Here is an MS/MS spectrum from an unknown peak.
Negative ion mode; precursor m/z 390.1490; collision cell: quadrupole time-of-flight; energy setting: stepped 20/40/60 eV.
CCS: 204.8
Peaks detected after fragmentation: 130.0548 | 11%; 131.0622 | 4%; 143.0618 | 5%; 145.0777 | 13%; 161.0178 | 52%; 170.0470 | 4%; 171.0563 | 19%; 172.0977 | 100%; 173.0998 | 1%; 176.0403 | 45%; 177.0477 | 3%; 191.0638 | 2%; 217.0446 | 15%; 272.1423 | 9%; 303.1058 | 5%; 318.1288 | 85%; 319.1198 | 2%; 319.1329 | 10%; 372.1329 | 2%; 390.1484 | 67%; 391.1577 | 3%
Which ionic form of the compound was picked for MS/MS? [M-H]-. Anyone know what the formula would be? C19H25N3O4S. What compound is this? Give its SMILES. C(=O)(Cn1c(CSC)nc2ccccc21)N(CCC(=O)O)C1CCOCC1.
